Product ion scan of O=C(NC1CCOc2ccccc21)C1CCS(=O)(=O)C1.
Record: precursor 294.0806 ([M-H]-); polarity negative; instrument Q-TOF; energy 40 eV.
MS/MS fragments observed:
5-30%:
92.0261, 159.0819, 202.0879
above 30% of base peak:
90.9876, 93.0346, 120.0467
Collision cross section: 178.0
